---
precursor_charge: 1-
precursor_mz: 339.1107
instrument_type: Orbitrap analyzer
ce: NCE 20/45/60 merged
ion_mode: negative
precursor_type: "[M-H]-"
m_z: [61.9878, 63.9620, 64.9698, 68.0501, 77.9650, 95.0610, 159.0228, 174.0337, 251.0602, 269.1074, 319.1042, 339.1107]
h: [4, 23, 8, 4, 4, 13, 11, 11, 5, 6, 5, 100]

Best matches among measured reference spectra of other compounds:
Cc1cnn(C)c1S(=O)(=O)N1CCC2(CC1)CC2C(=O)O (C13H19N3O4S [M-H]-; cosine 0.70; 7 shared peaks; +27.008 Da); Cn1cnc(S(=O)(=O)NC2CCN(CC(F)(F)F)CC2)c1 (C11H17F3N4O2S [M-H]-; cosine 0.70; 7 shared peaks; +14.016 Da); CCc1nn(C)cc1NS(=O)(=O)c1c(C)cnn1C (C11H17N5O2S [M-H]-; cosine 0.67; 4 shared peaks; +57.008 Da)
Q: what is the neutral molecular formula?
C12H19F3N4O2S
Q: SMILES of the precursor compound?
Cc1cnn(C)c1S(=O)(=O)NC1CCN(CC(F)(F)F)CC1
